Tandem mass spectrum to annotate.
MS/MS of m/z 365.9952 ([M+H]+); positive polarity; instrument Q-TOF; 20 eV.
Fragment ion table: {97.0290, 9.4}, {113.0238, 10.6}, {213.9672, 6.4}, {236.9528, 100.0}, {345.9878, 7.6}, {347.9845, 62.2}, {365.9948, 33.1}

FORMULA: C13H11BrF3NO3
SMILES: O=C(O)C1(C(=O)NCc2ccc(Br)cc2C(F)(F)F)CC1
NAME: 1-({[4-bromo-2-(trifluoromethyl)phenyl]methyl}carbamoyl)cyclopropane-1-carboxylic acid
